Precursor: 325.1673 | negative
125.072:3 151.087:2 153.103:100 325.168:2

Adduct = [M-H]-
Formula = C18H22N4O2
Fragments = 153.103 C8H13N2O-; 125.072 C6H9N2O-
Smiles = N#Cc1cccc(CCNC(=O)N2CCCC2C(=O)NC2CC2)c1
Instrument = Bruker timsTOF Pro 2
Collision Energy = 20/40/60 eV combined
Ccs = 190.9
